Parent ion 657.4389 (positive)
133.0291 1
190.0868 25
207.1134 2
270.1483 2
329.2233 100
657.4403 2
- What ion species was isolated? [2M+H]+
- what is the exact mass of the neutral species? 328.2151
- What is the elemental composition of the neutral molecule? C20H28N2O2
- Which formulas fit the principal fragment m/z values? 329.2233 C20H29N2O2+, 190.0868 C11H12NO2+
- What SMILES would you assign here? CCN(C)C(=O)c1cccc(C(=O)N2CCCC2C2CCCC2)c1
- Which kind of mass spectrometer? Bruker timsTOF Pro 2
- Which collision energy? stepped 20/40/60 eV
- Collision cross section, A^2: 256.3
